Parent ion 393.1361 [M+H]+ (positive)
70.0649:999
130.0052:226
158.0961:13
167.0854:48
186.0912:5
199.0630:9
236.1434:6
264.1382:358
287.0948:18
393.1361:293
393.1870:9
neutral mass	392.1292
candidate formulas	C15H22ClF5N2O2 (-0.4 ppm), C23H21ClN2O2 (-0.8 ppm), C12H20N6O9 (-0.9 ppm), C17H22F2O8 (+1.4 ppm), C20H21FO7 (+4.3 ppm); 76 CHNOPSFCl formulas within 5 ppm
formula	C23H21ClN2O2
smiles	O=C(C(c1ccccc1)c1ccccc1)N1CCC(Oc2ccncc2Cl)C1
instrument	Orbitrap ID-X
collision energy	NCE 20%
